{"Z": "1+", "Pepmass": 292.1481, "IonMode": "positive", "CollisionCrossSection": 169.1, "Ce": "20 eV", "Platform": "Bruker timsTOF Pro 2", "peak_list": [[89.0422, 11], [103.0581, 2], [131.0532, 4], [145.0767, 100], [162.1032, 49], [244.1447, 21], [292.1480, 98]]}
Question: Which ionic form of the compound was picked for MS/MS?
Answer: [M+H]+
Question: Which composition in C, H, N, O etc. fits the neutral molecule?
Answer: C15H21N3OS
Question: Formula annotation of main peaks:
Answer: 244.1447 C14H18N3O+, 162.1032 C9H12N3+, 145.0767 C9H9N2+, 131.0532 C6H11OS+, 89.0422 C4H9S+
Question: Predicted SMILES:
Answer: O=C(CC(CC)SC)NC(C)c1nc2ccccc2[nH]1
